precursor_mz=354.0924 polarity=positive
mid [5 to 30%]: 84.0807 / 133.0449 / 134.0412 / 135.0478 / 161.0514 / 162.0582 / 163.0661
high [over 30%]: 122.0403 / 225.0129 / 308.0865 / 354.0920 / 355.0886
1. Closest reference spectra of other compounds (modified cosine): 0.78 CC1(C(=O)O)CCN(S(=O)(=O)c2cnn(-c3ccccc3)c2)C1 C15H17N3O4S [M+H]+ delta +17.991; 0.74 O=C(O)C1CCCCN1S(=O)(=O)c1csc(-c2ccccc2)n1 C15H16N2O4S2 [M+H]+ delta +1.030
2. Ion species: [M+H]+
3. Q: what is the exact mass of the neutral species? 353.0846
4. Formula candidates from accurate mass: C17H20ClNO3S (-0.3 ppm), C8H22ClFN5O3PS (-0.7 ppm), C15H16FN3O4S (+1.6 ppm), C17H14F3NO4 (-6.7 ppm), C14H24ClNO3S2 (-9.9 ppm); 103 CHNOPSFCl formulas within 10 ppm
5. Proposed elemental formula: C15H16FN3O4S
6. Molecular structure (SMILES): O=C(O)C1CCCCN1S(=O)(=O)c1cnn(-c2ccccc2F)c1
7. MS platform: Bruker timsTOF Pro 2
8. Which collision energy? 20/40/60 eV combined
9. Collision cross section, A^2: 178.8
